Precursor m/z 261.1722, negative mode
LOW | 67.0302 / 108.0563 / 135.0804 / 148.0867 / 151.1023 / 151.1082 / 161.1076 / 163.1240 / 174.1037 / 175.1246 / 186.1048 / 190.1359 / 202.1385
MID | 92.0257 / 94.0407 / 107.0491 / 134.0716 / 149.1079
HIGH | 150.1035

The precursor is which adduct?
[M-H]-
Formula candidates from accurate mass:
C14H22N4O (+0.4 ppm), C14H30S2 (+2.2 ppm), C12H27N2O2P (-5.9 ppm), C13H27ClN2O (-6.5 ppm); 7 CHNOPSFCl formulas within 10 ppm
So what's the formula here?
C14H22N4O
Candidate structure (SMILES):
CC(C)(C)c1nccc(NC2CCCC2C(N)=O)n1
Library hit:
2-[(2-tert-butylpyrimidin-4-yl)amino]cyclopentane-1-carboxamide
Which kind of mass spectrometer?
Bruker timsTOF Pro 2
Which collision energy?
60 eV
Collision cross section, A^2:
167.2
